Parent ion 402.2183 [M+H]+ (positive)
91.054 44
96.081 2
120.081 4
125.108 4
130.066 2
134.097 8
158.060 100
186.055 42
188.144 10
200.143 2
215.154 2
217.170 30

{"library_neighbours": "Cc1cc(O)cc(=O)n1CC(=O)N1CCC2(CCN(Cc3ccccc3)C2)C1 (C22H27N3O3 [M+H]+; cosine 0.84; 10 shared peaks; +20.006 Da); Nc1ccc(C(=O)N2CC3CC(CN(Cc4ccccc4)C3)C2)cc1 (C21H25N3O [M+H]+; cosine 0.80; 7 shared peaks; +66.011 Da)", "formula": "C25H27N3O2", "precursor_ion": "C25H28N3O2+", "fragments": "217.170 C14H21N2+, 188.144 C13H18N+, 186.055 C11H8NO2+, 158.060 C10H8NO+, 91.054 C7H7+", "diagnostic_ions": "91.054 = benzyl/tropylium", "smiles": "O=C(Cc1cc2ccccc2[nH]c1=O)N1CCC2(CCN(Cc3ccccc3)C2)C1", "instrument": "Bruker timsTOF Pro 2", "collision_energy": "40 eV", "ccs": "194.3"}
